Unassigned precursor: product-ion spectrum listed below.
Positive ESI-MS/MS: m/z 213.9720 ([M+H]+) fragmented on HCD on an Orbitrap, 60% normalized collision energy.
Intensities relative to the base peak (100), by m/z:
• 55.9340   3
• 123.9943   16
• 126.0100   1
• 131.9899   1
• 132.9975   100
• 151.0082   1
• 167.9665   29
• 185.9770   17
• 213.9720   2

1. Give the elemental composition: C8H4ClNO2S
2. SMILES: O=C(O)c1nc2cc(Cl)ccc2s1
